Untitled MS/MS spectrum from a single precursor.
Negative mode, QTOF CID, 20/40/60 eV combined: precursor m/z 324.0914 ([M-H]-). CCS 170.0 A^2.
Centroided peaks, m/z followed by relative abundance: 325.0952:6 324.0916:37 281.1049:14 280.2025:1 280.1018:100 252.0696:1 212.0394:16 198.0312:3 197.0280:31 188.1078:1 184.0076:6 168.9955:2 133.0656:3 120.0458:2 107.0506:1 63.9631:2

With [M-H]- as the ion type, we get M = 324.0914 + 1.0073 = 325.0987.
formula_candidates=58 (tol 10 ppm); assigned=C15H19NO5S; error=+0.9 ppm; rdbe=7
Working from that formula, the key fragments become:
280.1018 C14H18NO3S-, loss of carbon dioxide (CO2)
212.0394 C9H10NO3S-, loss of C6H8O2
197.0280 C9H9O3S-, loss of C6H9NO2
184.0076 C7H6NO3S-, loss of C8H12O2
133.0656 C9H9O-, loss of C6H9NO4S
The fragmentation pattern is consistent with O=C(O)C1CCCN(S(=O)(=O)c2ccc3c(c2)CCCO3)C1, formula C15H19NO5S.
